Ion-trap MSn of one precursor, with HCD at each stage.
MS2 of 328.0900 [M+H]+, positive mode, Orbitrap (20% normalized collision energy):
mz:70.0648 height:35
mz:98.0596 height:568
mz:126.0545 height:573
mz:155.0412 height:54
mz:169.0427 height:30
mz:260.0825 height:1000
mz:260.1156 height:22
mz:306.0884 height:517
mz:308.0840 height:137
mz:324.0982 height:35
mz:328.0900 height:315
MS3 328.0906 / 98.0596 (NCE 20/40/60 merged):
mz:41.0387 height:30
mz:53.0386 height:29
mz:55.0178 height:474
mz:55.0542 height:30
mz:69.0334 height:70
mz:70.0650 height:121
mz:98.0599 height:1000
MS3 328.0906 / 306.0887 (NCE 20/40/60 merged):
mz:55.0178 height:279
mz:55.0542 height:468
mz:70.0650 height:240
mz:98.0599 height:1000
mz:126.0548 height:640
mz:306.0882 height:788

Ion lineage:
C14H13F3N3O3+, minus C9H5F3N2O2 gives C5H8NO+
FORMULA: C14H12F3N3O3
SMILES: c1(C2CCNC(=O)C2)nc(-c2cc(OC(F)F)ccc2F)no1
